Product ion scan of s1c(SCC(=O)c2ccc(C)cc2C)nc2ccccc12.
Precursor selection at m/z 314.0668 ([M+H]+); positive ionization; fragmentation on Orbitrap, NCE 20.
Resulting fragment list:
#            m/z          abundance    annotation
1            119.085      2            C9H11+
2            133.065      73           C9H9O+
3            147.080      16           C10H11O+
4            179.993      20           C8H6NS2+
5            207.988      67           C9H6NOS2+
6            314.067      100          C17H16NOS2+
